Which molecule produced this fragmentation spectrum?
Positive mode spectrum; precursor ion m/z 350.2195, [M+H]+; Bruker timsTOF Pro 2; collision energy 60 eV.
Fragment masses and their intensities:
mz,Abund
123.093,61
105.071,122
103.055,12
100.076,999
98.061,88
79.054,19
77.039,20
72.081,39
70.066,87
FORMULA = C17H27N5O3
SMILES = CC(c1nc(C2CC2)no1)N1CCN(C(=O)CN2CCOCC2)CC1
